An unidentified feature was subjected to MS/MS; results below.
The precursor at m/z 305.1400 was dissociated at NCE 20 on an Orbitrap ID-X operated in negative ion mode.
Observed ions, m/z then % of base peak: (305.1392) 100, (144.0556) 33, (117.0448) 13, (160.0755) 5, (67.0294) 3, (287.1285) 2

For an [M-H]- ion, the uncharged species has mass 305.1400 + 1.0073 = 306.1473 Da.
Candidate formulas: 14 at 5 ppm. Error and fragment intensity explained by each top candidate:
C11H15FN10 +2.5 ppm, 87%
C18H18N4O -2.6 ppm, 100%
C12H23ClF4N2 -4.3 ppm, 58%
Fragment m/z 287.1285 (C18H15N4-) is derivable from C18H18N4O only; C11H15FN10 lacks the atoms for it.
Top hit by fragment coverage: C18H18N4O [-2.6 ppm, RDBE 12]
Product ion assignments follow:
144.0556 C8H6N3-, loss of C10H11NO
67.0294 C3H3N2-, loss of C15H14N2O
Fragment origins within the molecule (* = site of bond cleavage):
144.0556 *c1ccc(-n2cccn2)nc1
67.0294 *n1cccn1
Compound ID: N-mesityl-6-(1H-pyrazol-1-yl)nicotinamide; molecular formula C18H18N4O; SMILES Cc1cc(C)c(NC(=O)c2ccc(-n3cccn3)nc2)c(C)c1
